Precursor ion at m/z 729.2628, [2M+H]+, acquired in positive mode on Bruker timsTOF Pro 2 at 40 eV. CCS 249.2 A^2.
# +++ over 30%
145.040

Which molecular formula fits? C18H16N6O3
Assign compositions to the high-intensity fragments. 145.040 C8H5N2O+
Annotation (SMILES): CNC(=O)C1CN(C(=O)c2cccc(-n3cnnn3)c2)c2ccccc2O1
What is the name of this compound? N-methyl-4-[3-(1H-1,2,3,4-tetrazol-1-yl)benzoyl]-3,4-dihydro-2H-1,4-benzoxazine-2-carboxamide
